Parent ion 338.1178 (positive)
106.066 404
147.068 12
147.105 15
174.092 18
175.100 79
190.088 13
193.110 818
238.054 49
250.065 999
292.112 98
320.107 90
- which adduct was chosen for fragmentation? [M+H]+
- What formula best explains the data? C15H19N3O4S
- What's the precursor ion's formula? C15H20N3O4S+
- Compound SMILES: CCC(Cc1ccc(NS(=O)(=O)c2ccn(C)n2)cc1)C(=O)O
- Instrument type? Bruker timsTOF Pro 2
- CE: 20 eV
- Collision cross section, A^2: 170.2
